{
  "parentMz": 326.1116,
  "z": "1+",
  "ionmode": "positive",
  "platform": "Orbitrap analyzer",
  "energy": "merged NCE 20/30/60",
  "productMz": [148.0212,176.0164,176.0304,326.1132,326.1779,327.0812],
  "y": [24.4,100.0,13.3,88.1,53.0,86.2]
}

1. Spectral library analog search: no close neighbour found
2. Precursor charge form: [M+Na]+
3. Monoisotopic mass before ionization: 303.1219
4. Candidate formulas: C7H19ClFN7O3 (+0.6 ppm), C15H17N3O4 (+1.6 ppm), C12H21ClF3NO2 (+3.6 ppm), C18H16F3N (-3.6 ppm); 19 CHNOPSFCl formulas within 5 ppm
5. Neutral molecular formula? C15H17N3O4
6. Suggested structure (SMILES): COc1ccc(C(=O)NCc2cccnc2OC)c(OC)n1
7. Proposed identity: 2,6-DIMETHOXY-N-[(2-METHOXYPYRIDIN-3-YL)METHYL]PYRIDINE-3-CARBOXAMIDE
